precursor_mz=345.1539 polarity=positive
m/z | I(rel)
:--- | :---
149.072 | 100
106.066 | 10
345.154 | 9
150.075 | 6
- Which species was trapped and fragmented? [M+H]+
- MolecularFormula: C15H19F3N4O2
- Which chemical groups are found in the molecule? amide, urea, pyridine, piperazine, trifluoromethyl
- What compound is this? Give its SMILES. CC(NC(=O)N1CCN(C(=O)CC(F)(F)F)CC1)c1ccccn1
- Which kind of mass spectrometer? Bruker timsTOF Pro 2
- Collision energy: 20 eV
- CCS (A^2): 167.6
